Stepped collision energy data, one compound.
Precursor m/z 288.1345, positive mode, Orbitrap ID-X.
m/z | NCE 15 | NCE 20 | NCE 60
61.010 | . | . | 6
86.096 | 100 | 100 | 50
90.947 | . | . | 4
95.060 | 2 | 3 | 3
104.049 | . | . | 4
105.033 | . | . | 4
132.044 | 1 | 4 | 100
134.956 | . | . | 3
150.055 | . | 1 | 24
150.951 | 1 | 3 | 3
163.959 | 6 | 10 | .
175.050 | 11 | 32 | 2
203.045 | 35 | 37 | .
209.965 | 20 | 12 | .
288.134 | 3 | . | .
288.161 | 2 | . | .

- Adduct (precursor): [M+H]+
- Identify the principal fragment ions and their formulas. 203.045 C10H7N2O3+, 175.050 C9H7N2O2+, 86.096 C5H12N+
- From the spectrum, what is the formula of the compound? C15H17N3O3
- Elucidated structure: n1(CC(=O)N2CCCCC2)c(=O)[nH]c(=O)c2ccccc21
